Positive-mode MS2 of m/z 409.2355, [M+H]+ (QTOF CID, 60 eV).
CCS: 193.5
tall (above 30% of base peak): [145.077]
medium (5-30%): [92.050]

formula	C22H28N6O2
groups	amide; secondary amine; pyridine; morpholine; imidazole; pyrazole
smiles	C1Cn2ncc(C(=O)N3CCOCC3)c2CC1CNCc1cnc2cc(C)ccn12
